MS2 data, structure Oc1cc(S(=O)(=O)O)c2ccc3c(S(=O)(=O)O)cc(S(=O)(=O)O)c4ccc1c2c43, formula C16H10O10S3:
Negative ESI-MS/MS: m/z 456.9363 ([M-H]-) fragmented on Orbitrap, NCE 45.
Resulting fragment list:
MZ = 79.9568; 146.9604; 174.9553; 233.0599; 297.0215; 376.9783; 456.9340
Intensity = 10.8; 8.9; 11.0; 45.5; 100.0; 42.0; 12.1
ion = O3S-; -; -; -; C16H9O4S-; C16H9O7S2-; C16H9O10S3-
